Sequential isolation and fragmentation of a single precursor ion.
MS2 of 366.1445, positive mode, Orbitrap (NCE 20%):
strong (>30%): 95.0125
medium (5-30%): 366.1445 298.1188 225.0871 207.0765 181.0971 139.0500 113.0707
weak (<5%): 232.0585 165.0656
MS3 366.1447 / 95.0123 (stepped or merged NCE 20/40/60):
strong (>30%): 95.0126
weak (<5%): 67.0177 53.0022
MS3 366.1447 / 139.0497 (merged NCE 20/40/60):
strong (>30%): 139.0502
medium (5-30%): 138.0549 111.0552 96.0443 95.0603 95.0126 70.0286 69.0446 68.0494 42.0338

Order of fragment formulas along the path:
C20H20N3O4+, minus C15H17N3O2 gives C5H3O2+
C20H20N3O4+, minus C14H13NO2 gives C6H7N2O2+
What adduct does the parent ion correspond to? [M+H]+. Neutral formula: C20H19N3O4. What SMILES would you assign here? Cc1ccc(-c2cc(C(=O)N3CCN(C(=O)c4ccco4)CC3)no2)cc1.
